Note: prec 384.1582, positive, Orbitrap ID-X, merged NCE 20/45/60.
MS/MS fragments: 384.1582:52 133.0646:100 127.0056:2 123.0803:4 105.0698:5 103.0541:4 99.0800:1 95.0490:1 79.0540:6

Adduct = [M+H]+
Formula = C20H22ClN5O
Name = 1-{6-CHLORO-[1,2,4]TRIAZOLO[4,3-A]PYRIDIN-3-YL}-4-(4-ETHYLBENZOYL)-1,4-DIAZEPANE
Smiles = CCc1ccc(C(=O)N2CCCN(c3nnc4ccc(Cl)cn34)CC2)cc1
